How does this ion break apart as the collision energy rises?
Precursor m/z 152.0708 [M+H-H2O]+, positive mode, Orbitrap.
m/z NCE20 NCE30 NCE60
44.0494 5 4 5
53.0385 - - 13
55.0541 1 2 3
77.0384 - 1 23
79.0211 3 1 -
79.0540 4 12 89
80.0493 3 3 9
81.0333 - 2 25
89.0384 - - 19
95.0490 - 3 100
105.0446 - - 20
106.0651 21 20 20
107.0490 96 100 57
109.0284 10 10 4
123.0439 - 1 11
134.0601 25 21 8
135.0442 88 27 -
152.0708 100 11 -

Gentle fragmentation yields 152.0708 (C8H10NO2+) as the main ion, while stronger fragmentation makes 95.0490 (C6H7O+) the main ion.
Major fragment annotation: 135.0442 C8H7O2+, 134.0601 C8H8NO+, 123.0439 C7H7O2+, 107.0490 C7H7O+, 106.0651 C7H8N+, 95.0490 C6H7O+, 89.0384 C7H5+, 81.0333 C5H5O+. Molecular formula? C8H11NO3. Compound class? Benzenediols. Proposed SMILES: c1(O)cc(C(O)CN)ccc1O. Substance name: norepinephrine. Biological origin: Vicia faba, Portulaca oleracea, Homo sapiens, Portulaca grandiflora.
